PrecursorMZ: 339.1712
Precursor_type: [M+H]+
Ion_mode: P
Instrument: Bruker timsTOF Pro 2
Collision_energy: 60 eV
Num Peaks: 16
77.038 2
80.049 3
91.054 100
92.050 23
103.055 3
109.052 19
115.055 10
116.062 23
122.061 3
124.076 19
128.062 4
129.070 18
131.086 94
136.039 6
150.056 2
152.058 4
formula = C20H22N2O3
smiles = COc1ccc(C(N)=O)cc1NC(=O)CC1CCCc2ccccc21
name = 4-methoxy-3-[2-(1,2,3,4-tetrahydronaphthalen-1-yl)acetamido]benzamide
